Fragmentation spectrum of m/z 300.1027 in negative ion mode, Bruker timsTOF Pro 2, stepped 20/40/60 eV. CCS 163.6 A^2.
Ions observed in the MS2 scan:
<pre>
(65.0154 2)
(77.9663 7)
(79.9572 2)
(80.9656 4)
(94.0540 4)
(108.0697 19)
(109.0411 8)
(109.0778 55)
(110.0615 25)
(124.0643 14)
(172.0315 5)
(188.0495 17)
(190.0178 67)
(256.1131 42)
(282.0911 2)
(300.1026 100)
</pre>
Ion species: [M-H]-
Give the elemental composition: C12H19N3O4S
Contained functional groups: carboxylic acid; sulfonamide; piperidine; imidazole
Top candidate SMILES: CC(C)c1nc(S(=O)(=O)N2CCCC(C(=O)O)C2)c[nH]1
